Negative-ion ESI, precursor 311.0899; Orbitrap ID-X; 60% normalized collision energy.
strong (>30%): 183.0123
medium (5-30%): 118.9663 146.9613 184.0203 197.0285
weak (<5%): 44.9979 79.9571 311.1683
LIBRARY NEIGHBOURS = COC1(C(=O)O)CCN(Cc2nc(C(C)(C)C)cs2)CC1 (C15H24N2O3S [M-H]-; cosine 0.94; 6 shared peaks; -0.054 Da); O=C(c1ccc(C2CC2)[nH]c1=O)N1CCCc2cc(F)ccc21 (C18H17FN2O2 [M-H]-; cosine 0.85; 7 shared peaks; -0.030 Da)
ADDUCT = [M-H]-
FORMULA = C14H12N6O3
PRECURSOR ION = C14H11N6O3-
